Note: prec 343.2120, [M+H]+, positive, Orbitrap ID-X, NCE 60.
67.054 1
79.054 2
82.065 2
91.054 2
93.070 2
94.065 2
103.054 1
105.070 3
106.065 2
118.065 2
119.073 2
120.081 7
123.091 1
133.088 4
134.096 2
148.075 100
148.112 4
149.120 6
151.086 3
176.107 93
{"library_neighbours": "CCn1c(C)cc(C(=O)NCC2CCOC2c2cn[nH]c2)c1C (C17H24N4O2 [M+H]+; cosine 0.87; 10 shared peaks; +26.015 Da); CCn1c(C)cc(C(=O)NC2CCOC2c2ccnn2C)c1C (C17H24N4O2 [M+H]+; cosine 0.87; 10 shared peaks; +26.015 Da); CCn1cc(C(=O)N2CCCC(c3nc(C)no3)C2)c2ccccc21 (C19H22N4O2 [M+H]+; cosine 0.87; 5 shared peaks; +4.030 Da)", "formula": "C19H26N4O2", "name": "3-{1-[4-(DIETHYLAMINO)BENZOYL]PIPERIDIN-4-YL}-1,2-OXAZOL-5-AMINE", "smiles": "CCN(CC)c1ccc(C(=O)N2CCC(c3cc(N)on3)CC2)cc1"}
